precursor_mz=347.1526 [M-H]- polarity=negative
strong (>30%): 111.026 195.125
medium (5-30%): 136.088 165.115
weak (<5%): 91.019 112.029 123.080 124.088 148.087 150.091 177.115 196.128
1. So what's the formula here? C17H21FN4O3
2. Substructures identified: amide, benzene ring, morpholine, aryl fluoride
3. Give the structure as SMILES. CCCc1n[nH]c(C2CN(C(=O)COc3ccccc3F)CCO2)n1
4. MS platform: Bruker timsTOF Pro 2
5. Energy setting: 40 eV
6. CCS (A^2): 181.3
